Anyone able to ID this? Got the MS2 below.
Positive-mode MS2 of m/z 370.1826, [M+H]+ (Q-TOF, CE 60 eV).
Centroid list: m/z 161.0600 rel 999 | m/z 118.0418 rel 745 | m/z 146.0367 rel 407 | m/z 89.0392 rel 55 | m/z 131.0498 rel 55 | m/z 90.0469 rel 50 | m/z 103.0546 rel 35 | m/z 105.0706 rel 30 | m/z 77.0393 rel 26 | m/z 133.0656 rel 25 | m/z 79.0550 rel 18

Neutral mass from [M+H]+: 370.1826 - 1.0073 = 369.1753 Da.
56 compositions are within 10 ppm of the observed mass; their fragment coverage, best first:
C14H23N7O5 -2.0 ppm, 100%
C22H24FNO3 +3.5 ppm, 100%
C15H27N7S2 -4.4 ppm, 100%
C18H23N7S +4.8 ppm, 100%
Both C22H24FNO3 and C14H23N7O5 account for the product ions equally. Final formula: C22H24FNO3 (+3.5 ppm, RDBE 11).
Given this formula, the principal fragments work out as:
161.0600 C10H9O2+, loss of C12H16FNO
146.0367 C9H6O2+, loss of C13H19FNO
118.0418 C8H6O+, loss of C14H19FNO2
103.0546 C8H7+, loss of C14H18FNO3
90.0469 C7H6+, loss of C15H19FNO3
Bond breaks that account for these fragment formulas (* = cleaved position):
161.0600 *Cc1cc2cc(OC)ccc2o1
146.0367 *c1cc2cc(OC)ccc2o1
118.0418 *c1ccc2oc(*)cc2c1
90.0469 *Cc1ccc(*)cc1
Structure: c1cc(F)ccc1CC1(CO)CCN(Cc2cc3cc(OC)ccc3o2)C1 (C22H24FNO3).
